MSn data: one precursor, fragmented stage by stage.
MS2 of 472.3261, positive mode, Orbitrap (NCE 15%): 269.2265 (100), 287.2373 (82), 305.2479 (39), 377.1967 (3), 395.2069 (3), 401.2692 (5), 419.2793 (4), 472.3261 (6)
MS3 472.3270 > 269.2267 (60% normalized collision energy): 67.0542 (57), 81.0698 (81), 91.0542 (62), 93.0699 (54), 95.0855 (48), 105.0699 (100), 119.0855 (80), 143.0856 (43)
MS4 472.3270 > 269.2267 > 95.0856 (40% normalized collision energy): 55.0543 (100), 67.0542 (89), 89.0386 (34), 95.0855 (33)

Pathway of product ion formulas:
C25H46NO7+ -(C5H17NO7)-> C20H29+ -(C13H18)-> C7H11+
Adduct: [M+NH4]+
Formula: C25H42O7
Smiles: C=C1C(OC2OCC(O)C(O)C2O)CC2C(C)(C)C(O)CCC2(C)C1CCC(C)=CCO
